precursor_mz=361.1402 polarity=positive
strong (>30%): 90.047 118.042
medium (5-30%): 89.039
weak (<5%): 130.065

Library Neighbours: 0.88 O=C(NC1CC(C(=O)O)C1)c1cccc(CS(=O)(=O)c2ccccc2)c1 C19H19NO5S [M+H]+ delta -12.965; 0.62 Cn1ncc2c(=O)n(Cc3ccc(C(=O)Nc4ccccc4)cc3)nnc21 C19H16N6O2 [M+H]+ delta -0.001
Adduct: [M+H]+
Formula: C16H22F2N2O3S
Smiles: CCCN(C(=O)c1ccc(CS(=O)(=O)C(F)F)cc1)C1CCNC1
Instrument: Bruker timsTOF Pro 2
Collision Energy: 60 eV
Ccs: 188.6
